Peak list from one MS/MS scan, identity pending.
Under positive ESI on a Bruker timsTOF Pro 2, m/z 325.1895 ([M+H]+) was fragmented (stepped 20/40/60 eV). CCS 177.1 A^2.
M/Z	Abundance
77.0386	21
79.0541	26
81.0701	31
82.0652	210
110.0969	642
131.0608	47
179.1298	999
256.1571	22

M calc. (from [M+H]+): 325.1895 - 1.0073 = 324.1822 Da
10 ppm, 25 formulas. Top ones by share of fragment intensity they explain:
C13H21FN8O 0.0 ppm, 100%
C15H25ClN6 -2.2 ppm, 99%
C16H20N8 +3.5 ppm, 100%
C13H24N8S -6.9 ppm, 99%
C15H24N4O4 +7.6 ppm, 99%
Rather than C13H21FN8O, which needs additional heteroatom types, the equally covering C16H20N8 is selected (+3.5 ppm, RDBE 11).
Product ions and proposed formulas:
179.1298 C9H15N4+, loss of C7H6N4
131.0608 C8H7N2+, loss of C8H14N6
110.0969 C7H12N+, loss of C9H9N7
82.0652 C5H8N+, loss of C11H13N7
81.0701 C6H9+, loss of C10H12N8
Substructures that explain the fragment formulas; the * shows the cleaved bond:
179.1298 *CN1CCCCC1Cn1cncn1
110.0969 *CC1CCCCN1C*
82.0652 *C1CCCCN1*
Solution: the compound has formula C16H20N8 and SMILES c1ccc(-n2nnnc2CN2CCCCC2Cn2cncn2)cc1.
